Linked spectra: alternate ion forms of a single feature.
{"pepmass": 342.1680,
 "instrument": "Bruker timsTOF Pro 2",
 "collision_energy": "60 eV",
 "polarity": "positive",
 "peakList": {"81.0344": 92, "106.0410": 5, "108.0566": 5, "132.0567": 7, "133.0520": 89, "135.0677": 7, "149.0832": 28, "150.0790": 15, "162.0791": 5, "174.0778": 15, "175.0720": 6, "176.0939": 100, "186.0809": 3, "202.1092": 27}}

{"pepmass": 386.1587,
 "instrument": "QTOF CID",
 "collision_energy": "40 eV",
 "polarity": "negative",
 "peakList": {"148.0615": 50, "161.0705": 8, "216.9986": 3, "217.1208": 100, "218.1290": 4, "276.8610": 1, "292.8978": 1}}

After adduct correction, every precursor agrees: 341.1607 from 342.1680 as [M+H]+; 341.1605 from 386.1587 as [M+HCOO]-.
Q: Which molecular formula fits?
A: C16H19N7O2
Q: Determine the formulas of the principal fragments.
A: from the [M+HCOO]- precursor, 217.1208 C10H13N6-, 161.0705 C9H9N2O-
Q: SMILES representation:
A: n1(C)ncc2c(N3CCN(C(=O)NCc4ccco4)CC3)ncnc21
